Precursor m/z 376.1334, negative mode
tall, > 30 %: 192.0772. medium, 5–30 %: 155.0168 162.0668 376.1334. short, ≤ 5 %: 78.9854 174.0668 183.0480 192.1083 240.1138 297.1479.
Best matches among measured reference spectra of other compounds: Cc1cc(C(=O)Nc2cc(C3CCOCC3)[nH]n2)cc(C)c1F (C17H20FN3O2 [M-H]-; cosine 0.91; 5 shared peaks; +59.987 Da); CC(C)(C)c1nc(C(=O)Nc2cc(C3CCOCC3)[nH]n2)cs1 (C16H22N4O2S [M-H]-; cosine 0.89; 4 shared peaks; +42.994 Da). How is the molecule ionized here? [M-H]-. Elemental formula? C18H23N3O4S. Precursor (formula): C18H22N3O4S-. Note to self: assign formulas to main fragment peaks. 192.0772 C9H10N3O2-, 174.0668 C9H8N3O-, 162.0668 C8H8N3O-, 155.0168 C7H7O2S-. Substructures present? amide; sulfone; benzene ring; pyrazole. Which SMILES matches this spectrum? CCc1ccc(S(C)(=O)=O)cc1C(=O)Nc1cc(C2CCOCC2)[nH]n1. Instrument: Orbitrap ID-X. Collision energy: 45% (normalized).
